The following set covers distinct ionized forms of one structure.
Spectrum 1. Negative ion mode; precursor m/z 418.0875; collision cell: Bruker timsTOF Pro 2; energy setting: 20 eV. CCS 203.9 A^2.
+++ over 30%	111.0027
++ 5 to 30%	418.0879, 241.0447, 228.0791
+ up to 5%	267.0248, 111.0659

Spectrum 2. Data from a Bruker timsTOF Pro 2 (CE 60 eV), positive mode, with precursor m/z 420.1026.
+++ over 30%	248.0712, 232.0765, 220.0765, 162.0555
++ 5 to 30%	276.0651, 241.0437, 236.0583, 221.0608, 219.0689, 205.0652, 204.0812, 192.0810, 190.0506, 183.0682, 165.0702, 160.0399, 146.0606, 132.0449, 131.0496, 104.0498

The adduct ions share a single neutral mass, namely 419.0948 from 418.0875 as [M-H]-, 419.0953 from 420.1026 as [M+H]+.
1. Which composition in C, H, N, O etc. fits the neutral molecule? C22H17N3O4S
2. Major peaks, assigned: from the [M-H]- precursor, 267.0248 C14H7N2O2S-; 241.0447 C13H9N2OS-; 111.0027 C4H3N2S-
3. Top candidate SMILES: COC(=O)c1cccc(NC(=O)c2oc3ccccc3c2CSc2ncccn2)c1
